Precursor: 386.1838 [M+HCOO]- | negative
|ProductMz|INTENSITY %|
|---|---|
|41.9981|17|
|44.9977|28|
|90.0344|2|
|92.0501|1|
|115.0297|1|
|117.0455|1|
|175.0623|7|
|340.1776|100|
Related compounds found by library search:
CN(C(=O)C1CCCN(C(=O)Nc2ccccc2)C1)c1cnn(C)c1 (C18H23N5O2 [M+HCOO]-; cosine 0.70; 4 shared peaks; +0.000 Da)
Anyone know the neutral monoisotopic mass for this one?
341.1852
Possible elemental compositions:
C18H23N5O2 (+1.2 ppm), C16H28N3O3P (-3.6 ppm), C17H28ClN3O2 (-4.1 ppm); 15 CHNOPSFCl formulas within 5 ppm
Chemical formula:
C18H23N5O2
Canonical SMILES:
Cn1nnc2cc(C(=O)NC3CC(=O)N(C4CCCCC4)C3)ccc21
Instrument:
Orbitrap ID-X, MSn scans merged into one pseudo-MS2
Which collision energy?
stepped or merged NCE 15/20/40/60
